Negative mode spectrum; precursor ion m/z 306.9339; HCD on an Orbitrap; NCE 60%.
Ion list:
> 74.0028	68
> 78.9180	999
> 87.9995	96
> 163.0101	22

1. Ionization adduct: [M-H]-
2. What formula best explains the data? C9H4BrF3N2O2
3. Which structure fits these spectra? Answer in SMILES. O=C(O)c1cn2cc(Br)cc(C(F)(F)F)c2n1
